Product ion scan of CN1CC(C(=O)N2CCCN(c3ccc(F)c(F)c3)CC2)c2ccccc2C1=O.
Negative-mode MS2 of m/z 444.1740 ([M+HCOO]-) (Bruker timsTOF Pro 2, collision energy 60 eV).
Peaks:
113.020:17[C6H3F2-] 128.032:15[C6H4F2N-] 128.036:5 130.067:5 154.046:42[C8H6F2N-] 158.064:7 166.045:5 188.072:100[C11H10NO2-]
